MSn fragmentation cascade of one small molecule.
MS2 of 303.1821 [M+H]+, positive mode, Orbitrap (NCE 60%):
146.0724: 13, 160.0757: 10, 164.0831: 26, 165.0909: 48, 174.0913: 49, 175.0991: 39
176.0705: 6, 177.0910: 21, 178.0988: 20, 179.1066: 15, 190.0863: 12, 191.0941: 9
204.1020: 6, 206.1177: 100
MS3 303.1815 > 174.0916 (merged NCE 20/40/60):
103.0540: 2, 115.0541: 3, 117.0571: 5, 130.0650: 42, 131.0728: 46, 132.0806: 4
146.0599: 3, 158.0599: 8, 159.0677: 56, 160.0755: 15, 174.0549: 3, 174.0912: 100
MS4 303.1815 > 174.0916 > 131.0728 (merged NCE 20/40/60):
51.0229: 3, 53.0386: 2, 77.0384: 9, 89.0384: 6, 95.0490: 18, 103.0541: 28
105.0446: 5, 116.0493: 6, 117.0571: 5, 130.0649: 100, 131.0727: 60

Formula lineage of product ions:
C16H23N4O2+ -(C5H11N3O)-> C11H12NO+ -(C2H3O)-> C9H9N+
Q: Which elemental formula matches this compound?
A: C16H22N4O2
Q: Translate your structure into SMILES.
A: O(C)c1cc2c(cc1OC)CN(Cc1nnc(C)n1C)CC2
